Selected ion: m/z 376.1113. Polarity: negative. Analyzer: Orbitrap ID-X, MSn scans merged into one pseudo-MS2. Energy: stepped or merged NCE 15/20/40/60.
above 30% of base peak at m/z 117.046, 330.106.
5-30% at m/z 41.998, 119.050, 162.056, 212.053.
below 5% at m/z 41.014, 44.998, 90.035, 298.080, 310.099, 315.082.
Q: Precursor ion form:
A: [M+HCOO]-
Q: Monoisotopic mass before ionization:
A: 331.1132
Q: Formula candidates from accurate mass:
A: C17H15F2N3O2 (-0.4 ppm), C18H19FNO2P (-2.0 ppm), C13H24Cl2FNO3 (+4.1 ppm); 32 CHNOPSFCl formulas within 5 ppm
Q: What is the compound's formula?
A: C17H15F2N3O2
Q: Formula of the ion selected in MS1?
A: C18H16F2N3O4-
Q: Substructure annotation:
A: amide, benzene ring, pyridine, imidazole
Q: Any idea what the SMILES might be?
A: CC(NC(=O)c1ccc2cncn2c1)c1cccc(OC(F)F)c1
